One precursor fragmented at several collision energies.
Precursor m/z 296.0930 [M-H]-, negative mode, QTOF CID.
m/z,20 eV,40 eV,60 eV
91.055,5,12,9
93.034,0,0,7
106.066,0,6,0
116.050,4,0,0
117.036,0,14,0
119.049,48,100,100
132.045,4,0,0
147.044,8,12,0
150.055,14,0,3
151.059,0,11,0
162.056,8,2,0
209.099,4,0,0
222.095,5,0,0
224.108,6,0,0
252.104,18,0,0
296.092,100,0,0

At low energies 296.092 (C17H14NO4-) dominates the spectrum; 119.049 (C8H7O-) does so at high energies.
What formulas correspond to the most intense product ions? 252.104 C16H14NO2-; 150.055 C8H8NO2-; 147.044 C9H7O2-; 119.049 C8H7O-; 117.036 C8H5O-; 91.055 C7H7-
Formula: C17H15NO4
Canonical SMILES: O=C(O)c1cccc(CNC(=O)C2COc3ccccc32)c1
